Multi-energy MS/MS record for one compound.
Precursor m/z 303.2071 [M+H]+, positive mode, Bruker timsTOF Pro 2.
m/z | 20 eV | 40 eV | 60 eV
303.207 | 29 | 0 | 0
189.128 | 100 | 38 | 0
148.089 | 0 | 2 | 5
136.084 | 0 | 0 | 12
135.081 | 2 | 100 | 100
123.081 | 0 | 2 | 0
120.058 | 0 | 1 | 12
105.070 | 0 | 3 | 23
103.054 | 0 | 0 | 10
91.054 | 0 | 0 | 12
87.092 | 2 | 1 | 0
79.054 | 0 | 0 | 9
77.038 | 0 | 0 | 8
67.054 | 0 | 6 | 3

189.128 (C13H17O+) rules the low-energy spectrum, and 135.081 (C9H11O+) rules the high-energy one.
1. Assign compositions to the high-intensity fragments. 189.128 C13H17O+; 135.081 C9H11O+; 120.058 C8H8O+; 105.070 C8H9+; 103.054 C8H7+; 91.054 C7H7+
2. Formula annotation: C18H26N2O2
3. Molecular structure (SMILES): COc1cc(C2(C(=O)N3CCC(N)C3)CCCC2)ccc1C
